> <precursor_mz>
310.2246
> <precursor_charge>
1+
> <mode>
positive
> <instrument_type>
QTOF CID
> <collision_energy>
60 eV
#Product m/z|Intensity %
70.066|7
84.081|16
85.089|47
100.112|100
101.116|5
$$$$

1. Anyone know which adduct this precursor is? [M+H]+
2. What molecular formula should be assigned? C15H27N5O2
3. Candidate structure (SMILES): Cc1noc(C2CN(C(=O)C(C(C)C)N(C)C)CCN2C)n1
